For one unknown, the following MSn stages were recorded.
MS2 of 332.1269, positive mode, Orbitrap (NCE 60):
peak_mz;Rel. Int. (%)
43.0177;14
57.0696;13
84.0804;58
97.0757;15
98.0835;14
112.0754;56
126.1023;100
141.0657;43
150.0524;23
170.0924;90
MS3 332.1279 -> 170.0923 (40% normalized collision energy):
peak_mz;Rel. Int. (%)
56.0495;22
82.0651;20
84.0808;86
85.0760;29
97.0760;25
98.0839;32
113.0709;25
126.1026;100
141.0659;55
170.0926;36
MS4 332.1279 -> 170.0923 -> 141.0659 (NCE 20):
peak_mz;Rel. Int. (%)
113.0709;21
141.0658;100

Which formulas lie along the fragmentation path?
C13H22N3O5S+ -(C6H10O3S)-> C7H12N3O2+ -(CH3N)-> C6H9N2O2+
How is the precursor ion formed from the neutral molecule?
[M+H]+
Which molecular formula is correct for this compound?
C13H21N3O5S
What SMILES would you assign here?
CC(C)(C)S(=O)(=O)CC(=O)N1CCCC(c2n[nH]c(=O)o2)C1
